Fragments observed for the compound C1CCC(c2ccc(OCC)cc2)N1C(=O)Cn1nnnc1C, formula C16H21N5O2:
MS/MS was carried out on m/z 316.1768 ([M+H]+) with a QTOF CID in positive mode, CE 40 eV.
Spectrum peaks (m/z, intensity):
232.1340 Th, 19
175.1112 Th, 20
161.0969 Th, 9
147.0808 Th, 100
145.0650 Th, 13
135.0807 Th, 29
133.0651 Th, 19
132.0573 Th, 15
119.0856 Th, 23
107.0493 Th, 88
91.0540 Th, 22
70.0651 Th, 56
Collision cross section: 181.1
